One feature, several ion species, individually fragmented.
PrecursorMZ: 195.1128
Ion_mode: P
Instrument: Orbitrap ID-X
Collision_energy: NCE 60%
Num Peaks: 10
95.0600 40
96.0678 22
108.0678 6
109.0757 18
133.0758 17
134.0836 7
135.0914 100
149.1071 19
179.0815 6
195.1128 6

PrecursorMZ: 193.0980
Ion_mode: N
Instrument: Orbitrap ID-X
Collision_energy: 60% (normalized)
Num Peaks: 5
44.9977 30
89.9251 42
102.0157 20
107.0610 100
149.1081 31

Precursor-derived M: 194.1055 from 195.1128 as [M+H]+; 194.1053 from 193.0980 as [M-H]-.
Formula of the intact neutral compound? C10H14N2O2
For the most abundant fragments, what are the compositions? from the [M+H]+ precursor, 149.1071 C9H13N2+; 135.0914 C8H11N2+; 109.0757 C6H9N2+; 96.0678 C5H8N2+; 95.0600 C5H7N2+
Putative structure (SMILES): C1(C)CC(C(=O)O)Cn2cc(C)nc21
